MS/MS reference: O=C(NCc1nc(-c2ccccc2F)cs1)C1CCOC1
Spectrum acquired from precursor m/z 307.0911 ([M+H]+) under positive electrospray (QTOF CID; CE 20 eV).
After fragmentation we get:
dominant, >30%:
192.028 [C10H7FNS+]; 209.055 [C10H10FN2S+]; 307.092 [C15H16FN2O2S+]
minor, <5%:
99.044 [C5H7O2+]; 194.024; 211.051
